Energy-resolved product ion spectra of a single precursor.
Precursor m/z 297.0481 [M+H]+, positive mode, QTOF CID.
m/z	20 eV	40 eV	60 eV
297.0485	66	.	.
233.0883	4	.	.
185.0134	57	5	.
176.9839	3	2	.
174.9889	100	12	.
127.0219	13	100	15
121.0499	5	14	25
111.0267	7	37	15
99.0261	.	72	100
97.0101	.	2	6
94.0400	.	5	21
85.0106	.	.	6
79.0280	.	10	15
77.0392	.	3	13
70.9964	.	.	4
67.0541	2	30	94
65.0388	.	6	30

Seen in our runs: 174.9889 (C6H7O2S2+) tops the low-energy scan, 99.0261 (C5H7S+) tops the high-energy scan.
1. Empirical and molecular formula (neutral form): C11H12N4O2S2
2. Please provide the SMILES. Cc1cc(S(=O)(=O)Nc2c(C#N)cnn2C)sc1C
